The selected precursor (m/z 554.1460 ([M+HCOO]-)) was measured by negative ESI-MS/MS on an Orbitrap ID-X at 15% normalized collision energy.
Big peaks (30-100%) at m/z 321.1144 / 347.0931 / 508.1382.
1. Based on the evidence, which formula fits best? C26H19F4N5O2
2. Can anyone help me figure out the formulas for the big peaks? 508.1382 C26H18F4N5O2-
3. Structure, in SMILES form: Cc1cnc(-c2ccc(-c3ccc(NC(=O)Nc4cccc(C(F)(F)F)c4)cc3F)c3c2C(=O)NC3)[nH]1
